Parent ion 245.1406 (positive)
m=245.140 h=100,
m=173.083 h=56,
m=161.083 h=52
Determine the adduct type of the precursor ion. [M+H]+. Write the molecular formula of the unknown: C13H16N4O. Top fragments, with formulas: 173.083 C9H9N4+, 161.083 C8H9N4+. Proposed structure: c1ccc(-c2n[nH]cc2NC2CCOCC2)nc1. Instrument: Bruker timsTOF Pro 2. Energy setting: 20 eV. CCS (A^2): 152.3.
